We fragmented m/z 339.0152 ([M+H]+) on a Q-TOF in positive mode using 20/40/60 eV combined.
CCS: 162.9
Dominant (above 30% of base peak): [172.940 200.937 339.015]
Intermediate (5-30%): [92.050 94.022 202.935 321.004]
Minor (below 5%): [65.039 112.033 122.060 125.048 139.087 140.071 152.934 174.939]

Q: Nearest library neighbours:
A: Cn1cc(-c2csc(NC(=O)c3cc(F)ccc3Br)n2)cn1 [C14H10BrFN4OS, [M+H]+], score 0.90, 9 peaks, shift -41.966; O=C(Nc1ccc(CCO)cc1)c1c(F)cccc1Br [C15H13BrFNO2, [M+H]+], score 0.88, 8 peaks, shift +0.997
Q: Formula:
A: C14H12BrFN2O2
Q: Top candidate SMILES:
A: COc1ccc(C)nc1NC(=O)c1cc(F)ccc1Br
